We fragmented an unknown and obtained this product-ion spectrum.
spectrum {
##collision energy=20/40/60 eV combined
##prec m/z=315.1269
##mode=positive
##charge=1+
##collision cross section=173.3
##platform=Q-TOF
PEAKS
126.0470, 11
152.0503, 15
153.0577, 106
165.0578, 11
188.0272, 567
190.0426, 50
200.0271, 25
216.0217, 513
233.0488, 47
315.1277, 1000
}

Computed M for [M+H]+: 315.1269 - 1.0073 = 314.1196
Got 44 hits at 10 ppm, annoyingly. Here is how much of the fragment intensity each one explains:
C8H22N6O3S2 +0.5 ppm, 100%
C18H19ClN2O +3.3 ppm, 100%
C9H15FN10S +3.3 ppm, 100%
C19H14N4O +9.1 ppm, 100%
Fragments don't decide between C18H19ClN2O and C19H14N4O here. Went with C18H19ClN2O (+3.3 ppm, RDBE 10).
How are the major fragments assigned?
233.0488 C12H10ClN2O+, loss of C6H10
216.0217 C12H7ClNO+, loss of C6H13N
190.0426 C11H9ClN+, loss of C7H11NO
188.0272 C11H7ClN+, loss of C7H13NO
153.0577 C11H7N+, loss of C7H13ClNO
Candidate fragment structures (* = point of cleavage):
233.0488 *N(*)C(=O)c1cc(-c2ccccn2)ccc1Cl
216.0217 *C(=O)c1cc(-c2ccccn2)ccc1Cl
190.0426 *c1cc(-c2ccccn2)ccc1Cl
188.0272 *c1cc(-c2ccccn2)ccc1Cl
Answer: 2-[4-chloro-3-(2-methylpiperidine-1-carbonyl)phenyl]pyridine; C18H19ClN2O; CC1CCCCN1C(=O)c1cc(-c2ccccn2)ccc1Cl
